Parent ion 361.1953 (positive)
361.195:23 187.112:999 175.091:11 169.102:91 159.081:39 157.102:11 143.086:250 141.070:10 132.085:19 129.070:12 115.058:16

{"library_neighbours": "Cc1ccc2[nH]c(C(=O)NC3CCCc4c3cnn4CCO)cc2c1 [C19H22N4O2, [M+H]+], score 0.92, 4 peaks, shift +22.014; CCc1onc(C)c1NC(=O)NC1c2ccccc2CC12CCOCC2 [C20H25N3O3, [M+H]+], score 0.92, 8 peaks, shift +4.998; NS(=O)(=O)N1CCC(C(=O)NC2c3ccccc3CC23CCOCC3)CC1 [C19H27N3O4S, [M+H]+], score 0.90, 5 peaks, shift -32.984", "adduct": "[M+H]+", "candidate_formulas": "C10H29N6O6P (-1.7 ppm), C20H28N2O2S (+2.4 ppm), C12H24N8O5 (+2.9 ppm), C19H27F3O3 (-8.9 ppm); 59 CHNOPSFCl formulas within 10 ppm", "formula": "C20H28N2O2S", "smiles": "CCSC1(CNC(=O)NC2c3ccccc3CC23CCOCC3)CC1", "instrument": "Bruker timsTOF Pro 2", "collision_energy": "20 eV", "ccs": "182.6"}
